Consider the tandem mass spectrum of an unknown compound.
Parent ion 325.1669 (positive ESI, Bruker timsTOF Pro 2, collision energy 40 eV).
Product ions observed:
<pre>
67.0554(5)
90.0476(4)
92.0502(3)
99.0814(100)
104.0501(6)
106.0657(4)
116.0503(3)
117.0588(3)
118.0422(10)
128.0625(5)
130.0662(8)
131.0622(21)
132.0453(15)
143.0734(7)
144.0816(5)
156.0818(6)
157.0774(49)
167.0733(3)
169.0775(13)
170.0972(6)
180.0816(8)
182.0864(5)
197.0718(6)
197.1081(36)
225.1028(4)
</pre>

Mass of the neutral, [M+H]+ basis: 325.1669 - 1.0073 = 324.1596 Da
Against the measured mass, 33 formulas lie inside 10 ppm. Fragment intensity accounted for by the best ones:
C9H22FN8O2P +2.7 ppm, 91%
C18H20N4O2 +3.1 ppm, 100%
C11H17FN10O +7.8 ppm, 100%
Equal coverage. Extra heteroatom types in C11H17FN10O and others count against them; C18H20N4O2 stands (+3.1 ppm, RDBE 11).
Fragments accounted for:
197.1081 C13H13N2+, loss of C5H8N2O2
197.0718 C12H9N2O+, loss of C6H12N2O
169.0775 C11H9N2+, loss of C7H12N2O2
157.0774 C10H9N2+, loss of C8H12N2O2
131.0622 C8H7N2+, loss of C10H14N2O2
99.0814 C6H11O+, loss of C12H10N4O
67.0554 C5H7+, loss of C13H14N4O2
Substructure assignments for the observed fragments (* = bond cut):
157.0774 *C(c1ccccc1)n1cccn1
99.0814 *C1(OC)CCCC1
67.0554 *C1(*)CCCC1
Verdict: COC1(c2noc(C(c3ccccc3)n3cccn3)n2)CCCC1 (formula C18H20N4O2).
